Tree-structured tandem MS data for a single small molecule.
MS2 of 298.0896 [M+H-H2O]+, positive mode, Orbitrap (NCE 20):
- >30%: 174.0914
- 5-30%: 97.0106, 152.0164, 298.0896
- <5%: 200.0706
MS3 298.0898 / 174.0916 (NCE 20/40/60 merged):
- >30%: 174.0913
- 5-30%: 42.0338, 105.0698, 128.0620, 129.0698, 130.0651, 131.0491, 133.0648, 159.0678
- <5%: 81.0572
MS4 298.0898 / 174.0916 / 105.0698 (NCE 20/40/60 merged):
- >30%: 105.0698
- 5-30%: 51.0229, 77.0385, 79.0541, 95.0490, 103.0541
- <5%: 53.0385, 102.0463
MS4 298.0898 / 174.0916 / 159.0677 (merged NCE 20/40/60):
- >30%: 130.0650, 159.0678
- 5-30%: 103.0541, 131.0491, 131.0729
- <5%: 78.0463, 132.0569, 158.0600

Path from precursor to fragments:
C17H16NO2S+, minus C6H4OS gives C11H12NO+, minus C3H3NO gives C8H9+
C17H16NO2S+, minus C6H4OS gives C11H12NO+, minus CH3 gives C10H9NO+
1. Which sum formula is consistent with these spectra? C17H17NO3S
2. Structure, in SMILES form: CC(O)(CNC(=O)Cc1ccsc1)c1cc2ccccc2o1
